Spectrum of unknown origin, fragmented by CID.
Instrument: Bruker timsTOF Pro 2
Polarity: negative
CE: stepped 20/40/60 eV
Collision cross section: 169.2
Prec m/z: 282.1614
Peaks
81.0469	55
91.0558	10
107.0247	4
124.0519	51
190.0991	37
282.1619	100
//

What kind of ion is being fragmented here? [M-H]-. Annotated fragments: 190.0991 C10H12N3O-, 124.0519 C5H6N3O-, 107.0247 C5H3N2O-, 91.0558 C7H7-, 81.0469 C4H5N2-. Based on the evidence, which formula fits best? C17H21N3O. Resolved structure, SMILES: O=C(Cc1ccn[nH]1)NC1(Cc2ccccc2)CCCC1.
